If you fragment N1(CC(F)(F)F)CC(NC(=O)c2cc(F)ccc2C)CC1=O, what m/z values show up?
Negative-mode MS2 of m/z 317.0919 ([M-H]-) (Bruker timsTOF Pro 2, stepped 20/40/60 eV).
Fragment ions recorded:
m/z (Th):
89.040; 109.046; 114.035; 124.021; 134.041; 144.027; 152.052; 164.032; 192.083; 297.086; 317.092
rel. int.:
21; 96; 66; 90; 119; 108; 537; 25; 29; 150; 1000
assignment:
-; C7H6F-; C8H4N-; C6H3FNO-; C8H5FN-; C6H4F2NO-; C8H7FNO-; C6H5F3NO-; C11H11FNO-; C14H12F3N2O2-; C14H13F4N2O2-
